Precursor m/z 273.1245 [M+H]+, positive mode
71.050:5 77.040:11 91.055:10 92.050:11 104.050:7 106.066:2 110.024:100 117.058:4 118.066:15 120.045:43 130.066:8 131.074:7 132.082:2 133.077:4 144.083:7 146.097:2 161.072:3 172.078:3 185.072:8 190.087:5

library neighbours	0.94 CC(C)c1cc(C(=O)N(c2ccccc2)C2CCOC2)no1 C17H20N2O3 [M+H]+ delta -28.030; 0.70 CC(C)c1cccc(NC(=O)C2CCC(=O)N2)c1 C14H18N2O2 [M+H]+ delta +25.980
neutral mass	272.1161
candidate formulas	C15H16N2O3 (+4.2 ppm), C9H18F2N2O5 (-4.2 ppm), C10H22F2N2S2 (-7.4 ppm); 27 CHNOPSFCl formulas within 10 ppm
formula	C15H16N2O3
precursor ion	C15H17N2O3+
groups	amide, benzene ring
smiles	Cc1cc(C(=O)N(c2ccccc2)C2CCOC2)no1
instrument	Bruker timsTOF Pro 2
collision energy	40 eV
